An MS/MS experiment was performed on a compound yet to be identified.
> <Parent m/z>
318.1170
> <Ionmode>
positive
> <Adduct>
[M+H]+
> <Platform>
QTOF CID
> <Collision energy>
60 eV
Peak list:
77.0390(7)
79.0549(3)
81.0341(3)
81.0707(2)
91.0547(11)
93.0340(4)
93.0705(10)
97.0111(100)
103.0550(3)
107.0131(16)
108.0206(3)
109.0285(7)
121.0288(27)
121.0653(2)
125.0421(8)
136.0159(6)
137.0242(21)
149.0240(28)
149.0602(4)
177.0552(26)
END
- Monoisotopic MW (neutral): 317.1086
- Parent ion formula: C17H20NO3S+
- Top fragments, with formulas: 177.0552 C10H9O3+, 149.0240 C8H5O3+, 137.0242 C7H5O3+, 121.0288 C7H5O2+, 97.0111 C5H5S+
- Formula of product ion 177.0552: C10H9O3+
- To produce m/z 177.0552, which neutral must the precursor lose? C7H11NS
- Substructure-indicative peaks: 77.0390 = phenyl
- Top-ranked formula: C17H19NO3S
- Ring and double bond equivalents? 9
- Substructures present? amide, benzene ring, thiophene
- Give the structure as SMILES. CC(Cc1ccsc1)NC(=O)c1ccc2c(c1)OCCCO2
